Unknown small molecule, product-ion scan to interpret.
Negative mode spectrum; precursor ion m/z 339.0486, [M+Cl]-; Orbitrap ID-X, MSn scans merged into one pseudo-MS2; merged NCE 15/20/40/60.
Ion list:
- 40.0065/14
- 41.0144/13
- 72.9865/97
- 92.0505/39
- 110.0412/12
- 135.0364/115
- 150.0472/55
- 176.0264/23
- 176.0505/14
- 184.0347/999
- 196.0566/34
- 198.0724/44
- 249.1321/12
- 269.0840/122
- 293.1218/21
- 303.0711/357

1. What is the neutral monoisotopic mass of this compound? 304.0794
2. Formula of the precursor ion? C14H13ClFN4OS-
3. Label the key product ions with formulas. 303.0711 C14H12FN4OS-, 184.0347 C7H7FN3S-, 92.0505 C6H6N-, 72.9865 CHN2S-
4. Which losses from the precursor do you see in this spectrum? ClH (hydrogen chloride) to 303.0711
5. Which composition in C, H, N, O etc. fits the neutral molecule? C14H13FN4OS
6. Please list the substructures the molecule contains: aniline nitrogen, urea, benzene ring, aryl fluoride
7. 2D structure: N(NC(=S)Nc1ccc(F)cc1)C(=O)Nc1ccccc1
8. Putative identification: 2-{[(4-fluorophenyl)amino]carbonothioyl}-N-phenylhydrazinecarboxamide
